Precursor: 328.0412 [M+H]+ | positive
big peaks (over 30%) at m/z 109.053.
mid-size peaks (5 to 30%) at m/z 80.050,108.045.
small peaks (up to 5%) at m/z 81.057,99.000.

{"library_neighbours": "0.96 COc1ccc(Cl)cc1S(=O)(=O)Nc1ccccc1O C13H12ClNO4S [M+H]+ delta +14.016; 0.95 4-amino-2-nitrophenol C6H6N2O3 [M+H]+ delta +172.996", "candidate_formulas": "C13H6FN7OS (+0.2 ppm), C14H14ClNO4S (+2.2 ppm), C9H14ClF4NO3S (+6.2 ppm), C15H15ClFNS2 (+6.3 ppm), C18H6ClN5 (+8.4 ppm); 90 CHNOPSFCl formulas within 10 ppm", "formula": "C14H14ClNO4S", "fragments": "109.053 C6H7NO+; 108.045 C6H6NO+; 80.050 C5H6N+", "groups": "phenol; aniline nitrogen; sulfonamide; benzene ring; aryl chloride", "smiles": "CCOc1ccc(Cl)cc1S(=O)(=O)Nc1ccccc1O", "name": "5-chloro-2-ethoxy-N-(2-hydroxyphenyl)benzene-1-sulfonamide", "instrument": "Bruker timsTOF Pro 2", "collision_energy": "60 eV", "ccs": "167.7"}
